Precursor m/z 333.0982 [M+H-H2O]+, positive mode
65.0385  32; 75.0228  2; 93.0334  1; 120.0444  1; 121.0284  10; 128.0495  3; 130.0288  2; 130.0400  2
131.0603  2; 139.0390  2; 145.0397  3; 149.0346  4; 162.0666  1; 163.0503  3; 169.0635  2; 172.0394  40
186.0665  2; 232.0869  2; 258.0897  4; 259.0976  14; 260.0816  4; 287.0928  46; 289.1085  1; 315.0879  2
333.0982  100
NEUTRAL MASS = 350.1015
FORMULA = C18H14N4O4
FRAGMENTS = 287.0928 C17H11N4O+; 259.0976 C16H11N4+; 121.0284 C7H5O2+
RDBE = 14
SMILES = O=C(O)c1cccc(Nc2ccnc(Nc3ccccc3C(=O)O)n2)c1
INSTRUMENT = Orbitrap ID-X, MSn scans merged into one pseudo-MS2
COLLISION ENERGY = stepped or merged NCE 20/40/60
